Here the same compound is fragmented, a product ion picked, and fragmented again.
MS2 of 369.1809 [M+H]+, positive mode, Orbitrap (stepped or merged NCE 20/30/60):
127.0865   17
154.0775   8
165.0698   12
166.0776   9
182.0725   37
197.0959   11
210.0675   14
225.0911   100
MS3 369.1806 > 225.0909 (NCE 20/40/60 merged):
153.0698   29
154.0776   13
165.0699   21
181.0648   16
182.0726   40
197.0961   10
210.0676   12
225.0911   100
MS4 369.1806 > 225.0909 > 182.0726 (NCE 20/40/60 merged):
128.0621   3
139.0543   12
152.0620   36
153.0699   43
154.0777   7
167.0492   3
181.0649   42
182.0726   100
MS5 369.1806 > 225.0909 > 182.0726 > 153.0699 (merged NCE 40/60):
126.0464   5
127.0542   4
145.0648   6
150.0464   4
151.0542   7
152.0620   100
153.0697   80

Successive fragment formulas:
C21H25N2O4+ -(C6H12N2O2)-> C15H13O2+ -(C2H3O)-> C13H10O+ -(CHO)-> C12H9+
1. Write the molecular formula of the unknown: C21H24N2O4
2. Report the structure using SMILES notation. COc1ccc(-c2ccccc2C)c(C(=O)N2CC(O)C(CC(N)=O)C2)c1
